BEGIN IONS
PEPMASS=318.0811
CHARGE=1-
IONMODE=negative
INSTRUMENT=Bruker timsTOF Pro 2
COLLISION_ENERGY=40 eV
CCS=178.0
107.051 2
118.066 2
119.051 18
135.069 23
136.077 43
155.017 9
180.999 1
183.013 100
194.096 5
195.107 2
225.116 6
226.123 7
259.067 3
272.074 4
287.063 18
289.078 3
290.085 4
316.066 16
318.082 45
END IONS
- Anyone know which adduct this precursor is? [M-H]-
- Neutral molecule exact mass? 319.0878
- Report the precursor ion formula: C16H16NO4S-
- Interpreted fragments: 290.085 C15H16NO3S-, 287.063 C15H13NO3S-, 272.074 C15H14NO2S-, 183.013 C8H7O3S-, 155.017 C7H7O2S-, 136.077 C8H10NO-, 135.069 C8H9NO-, 119.051 C8H7O-
- Looking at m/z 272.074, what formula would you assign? C15H14NO2S-
- Which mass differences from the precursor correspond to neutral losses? CO (carbon monoxide) to 290.085
- Neutral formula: C16H17NO4S
- What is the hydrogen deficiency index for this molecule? 9
- Structural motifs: alcohol; aniline nitrogen; sulfonamide; benzene ring
- Propose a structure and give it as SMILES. O=S(=O)(Nc1ccc(CCO)cc1)c1ccc2c(c1)COC2
